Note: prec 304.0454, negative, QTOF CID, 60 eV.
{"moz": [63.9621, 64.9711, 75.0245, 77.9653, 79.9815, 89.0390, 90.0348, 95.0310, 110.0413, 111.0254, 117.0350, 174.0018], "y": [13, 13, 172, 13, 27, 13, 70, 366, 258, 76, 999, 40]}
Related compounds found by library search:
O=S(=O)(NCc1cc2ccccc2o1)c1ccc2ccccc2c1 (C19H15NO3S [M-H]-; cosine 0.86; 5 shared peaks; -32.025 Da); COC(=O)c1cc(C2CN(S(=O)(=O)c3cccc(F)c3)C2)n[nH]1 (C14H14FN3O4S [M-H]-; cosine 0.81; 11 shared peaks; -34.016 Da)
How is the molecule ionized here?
[M-H]-
Empirical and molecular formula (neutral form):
C15H12FNO3S
Give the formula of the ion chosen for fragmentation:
C15H11FNO3S-
Peak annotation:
117.0350 C8H5O-; 95.0310 C6H4F-; 75.0245 C6H3-
Which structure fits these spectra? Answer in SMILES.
O=S(=O)(NCc1cc2ccccc2o1)c1cccc(F)c1
